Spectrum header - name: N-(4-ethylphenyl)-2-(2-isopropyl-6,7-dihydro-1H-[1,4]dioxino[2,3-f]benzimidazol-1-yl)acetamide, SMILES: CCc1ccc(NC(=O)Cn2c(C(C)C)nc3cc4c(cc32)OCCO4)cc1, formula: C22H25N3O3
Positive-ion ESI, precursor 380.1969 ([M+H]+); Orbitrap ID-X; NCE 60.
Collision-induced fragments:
s >30%: 189.066 [C10H9N2O2+],203.081 [C11H11N2O2+],217.097 [C12H13N2O2+],218.105 [C12H14N2O2+],219.113 [C12H15N2O2+]. m 5-30%: 106.065 [C7H8N+],134.060 [C8H8NO+],134.096 [C9H12N+],171.055 [C10H7N2O+],177.066 [C9H9N2O2+],231.113 [C13H15N2O2+],380.197 [C22H26N3O3+].
